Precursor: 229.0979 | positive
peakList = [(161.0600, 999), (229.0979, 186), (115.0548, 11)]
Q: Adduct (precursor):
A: [M+H]+
Q: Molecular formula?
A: C13H12N2O2
Q: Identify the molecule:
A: ozagrel
Q: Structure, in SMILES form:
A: O=C(O)C=Cc1ccc(Cn2ccnc2)cc1
Q: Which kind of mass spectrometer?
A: Orbitrap ID-X
Q: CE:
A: NCE 20
